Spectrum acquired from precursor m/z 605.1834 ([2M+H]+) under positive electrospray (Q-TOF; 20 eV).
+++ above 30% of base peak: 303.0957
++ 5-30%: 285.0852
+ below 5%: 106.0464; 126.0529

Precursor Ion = C26H27F6N4O6+
Formula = C13H13F3N2O3
Smiles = O=C(NCc1cccc(C(=O)O)c1)NC1CC1C(F)(F)F
